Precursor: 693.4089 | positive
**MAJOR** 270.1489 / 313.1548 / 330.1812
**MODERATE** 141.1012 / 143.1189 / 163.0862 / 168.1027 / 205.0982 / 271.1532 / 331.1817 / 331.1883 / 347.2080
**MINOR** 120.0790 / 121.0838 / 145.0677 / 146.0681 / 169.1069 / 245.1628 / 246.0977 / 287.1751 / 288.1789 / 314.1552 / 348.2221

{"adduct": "[2M+H]+", "formula": "C18H26N4O3", "groups": "amide, urea, benzene ring", "smiles": "Cc1cccc(C(CC(=O)N(CC(N)=O)C2CCCC2)NC(N)=O)c1", "instrument": "Bruker timsTOF Pro 2", "collision_energy": "40 eV", "ccs": "261.1"}
